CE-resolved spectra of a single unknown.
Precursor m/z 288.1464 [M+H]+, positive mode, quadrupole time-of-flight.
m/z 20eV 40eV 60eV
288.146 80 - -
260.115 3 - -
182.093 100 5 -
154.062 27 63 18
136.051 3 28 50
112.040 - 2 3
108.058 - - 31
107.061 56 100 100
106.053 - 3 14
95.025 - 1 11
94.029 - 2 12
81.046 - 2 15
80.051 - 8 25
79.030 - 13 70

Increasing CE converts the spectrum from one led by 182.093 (C8H12N3O2+) to one led by 107.061 (C6H7N2+).
Write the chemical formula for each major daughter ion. 182.093 C8H12N3O2+, 154.062 C6H8N3O2+, 136.051 C6H6N3O+, 108.058 C5H6N3+, 107.061 C6H7N2+, 106.053 C6H6N2+, 81.046 C4H5N2+, 79.030 C4H3N2+
Neutral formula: C14H17N5O2
Predicted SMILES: CCOC(=O)c1cnc(NC(C)c2cnccn2)nc1C
Which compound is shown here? ethyl 4-methyl-2-{[(1R)-1-(pyrazin-2-yl)ethyl]amino}pyrimidine-5-carboxylate
